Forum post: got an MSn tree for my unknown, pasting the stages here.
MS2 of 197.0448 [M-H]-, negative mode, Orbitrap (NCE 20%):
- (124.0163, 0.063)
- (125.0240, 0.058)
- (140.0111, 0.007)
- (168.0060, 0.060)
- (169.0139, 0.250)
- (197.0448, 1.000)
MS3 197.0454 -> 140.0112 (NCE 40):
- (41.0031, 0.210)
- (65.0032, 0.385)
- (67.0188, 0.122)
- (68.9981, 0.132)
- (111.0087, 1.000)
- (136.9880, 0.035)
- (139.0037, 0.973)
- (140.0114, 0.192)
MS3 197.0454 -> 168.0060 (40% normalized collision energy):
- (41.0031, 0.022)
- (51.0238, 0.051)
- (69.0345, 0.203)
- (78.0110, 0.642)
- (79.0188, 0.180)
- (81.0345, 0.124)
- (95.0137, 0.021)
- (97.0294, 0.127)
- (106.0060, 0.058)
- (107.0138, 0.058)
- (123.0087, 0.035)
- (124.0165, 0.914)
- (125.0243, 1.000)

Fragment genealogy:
C9H9O5- -(C3H5O)-> C6H4O4-
C9H9O5- -(C2H5)-> C7H4O5-
1. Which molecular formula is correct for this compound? C9H10O5
2. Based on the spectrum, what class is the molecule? Benzene and substituted derivatives / Benzoic acids and derivatives
3. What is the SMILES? Oc1cc(C(=O)OCC)cc(O)c1O
4. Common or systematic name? Ethyl gallate
